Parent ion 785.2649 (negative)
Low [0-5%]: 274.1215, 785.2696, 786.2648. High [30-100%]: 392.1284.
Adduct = [2M-H]-
Formula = C18H23N3O5S
Precursor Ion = C36H45N6O10S2-
Smiles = Cc1nc2cc(C(=O)NC(C(=O)O)C(C)C)ccc2n1C1CCS(=O)(=O)C1
Instrument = Bruker timsTOF Pro 2
Collision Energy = 20 eV
Ccs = 272.8
